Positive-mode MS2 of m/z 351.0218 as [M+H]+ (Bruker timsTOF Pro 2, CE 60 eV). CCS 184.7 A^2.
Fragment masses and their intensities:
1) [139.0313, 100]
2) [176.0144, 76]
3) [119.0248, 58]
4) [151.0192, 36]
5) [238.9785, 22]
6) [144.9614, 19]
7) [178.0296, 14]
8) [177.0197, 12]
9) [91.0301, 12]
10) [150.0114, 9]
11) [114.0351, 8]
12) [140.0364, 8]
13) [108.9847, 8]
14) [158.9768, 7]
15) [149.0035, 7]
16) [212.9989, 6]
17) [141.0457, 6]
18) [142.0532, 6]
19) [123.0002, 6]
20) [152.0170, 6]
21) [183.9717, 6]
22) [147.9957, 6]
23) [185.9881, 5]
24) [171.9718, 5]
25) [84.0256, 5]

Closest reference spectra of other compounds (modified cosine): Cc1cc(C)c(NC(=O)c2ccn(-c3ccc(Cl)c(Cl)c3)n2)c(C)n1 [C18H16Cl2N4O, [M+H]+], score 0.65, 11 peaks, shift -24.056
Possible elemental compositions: C11H10ClF2N4O3P (-0.5 ppm), C15H9Cl2FN4O (+2.2 ppm), C18H7FN2O3S (-4.6 ppm), C11H15ClF3O3PS (+7.2 ppm); 144 CHNOPSFCl formulas within 10 ppm
Molecular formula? C15H9Cl2FN4O
Major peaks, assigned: 238.9785 C10H5Cl2N2O+, 141.0457 C6H6FN2O+, 119.0248 C6H3N2O+
Identify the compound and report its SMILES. O=C(Nc1ccc(F)nc1)c1ccn(-c2ccc(Cl)c(Cl)c2)n1
